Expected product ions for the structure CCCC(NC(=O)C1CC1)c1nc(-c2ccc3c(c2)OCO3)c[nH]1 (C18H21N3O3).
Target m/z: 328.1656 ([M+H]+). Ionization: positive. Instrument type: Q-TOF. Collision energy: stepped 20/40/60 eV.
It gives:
s over 30%: 243.1136 [C14H15N2O2+]
m 5 to 30%: 104.0499 [C7H6N+], 132.0449, 147.0448, 189.0661 [C10H9N2O2+], 201.0665 [C11H9N2O2+], 202.0735 [C11H10N2O2+], 328.1661 [C18H22N3O3+]
w up to 5%: 161.0475, 185.1078 [C12H13N2+], 214.0742 [C12H10N2O2+], 228.0896 [C13H12N2O2+]
CCS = 184.5
